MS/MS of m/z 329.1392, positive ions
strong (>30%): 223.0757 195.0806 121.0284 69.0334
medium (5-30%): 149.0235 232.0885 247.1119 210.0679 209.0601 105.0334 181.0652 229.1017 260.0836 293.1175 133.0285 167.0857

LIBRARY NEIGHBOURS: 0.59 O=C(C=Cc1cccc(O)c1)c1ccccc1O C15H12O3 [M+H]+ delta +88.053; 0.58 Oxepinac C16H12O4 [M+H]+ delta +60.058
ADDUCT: [M+H]+
CANDIDATE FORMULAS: C10H14F2N10O (-0.3 ppm), C20H16N4O (-1.5 ppm), C11H22ClFN4O4 (+1.7 ppm), C19H20O5 (+2.6 ppm), C14H21ClF4N2 (-3.1 ppm); 26 CHNOPSFCl formulas within 5 ppm
FORMULA: C19H20O5
PRECURSOR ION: C19H21O5+
SMILES: CC1CC(=O)C2=C(CCC3(O)C2C(=O)c2cccc(O)c2C3O)C1
NAME: Panglimycin C
INSTRUMENT: Orbitrap ID-X
COLLISION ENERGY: 60% (normalized)
